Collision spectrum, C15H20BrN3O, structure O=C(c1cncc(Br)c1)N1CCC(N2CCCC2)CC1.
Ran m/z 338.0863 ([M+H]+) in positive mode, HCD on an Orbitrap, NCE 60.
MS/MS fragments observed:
high (30-100%)	183.940
mid (5-30%)	72.081, 84.081, 155.945, 173.955
low (0-5%)	110.097, 212.966, 267.013
